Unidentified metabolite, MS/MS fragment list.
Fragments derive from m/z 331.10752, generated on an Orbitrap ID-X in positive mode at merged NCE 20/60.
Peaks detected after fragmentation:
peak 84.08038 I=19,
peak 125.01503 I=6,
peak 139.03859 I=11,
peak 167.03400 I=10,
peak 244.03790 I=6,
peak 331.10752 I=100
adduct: [M+H]+
formula: C15H15ClN6O
smiles: C1CCCCN1c1nc2nonc2nc1Nc1cccc(Cl)c1
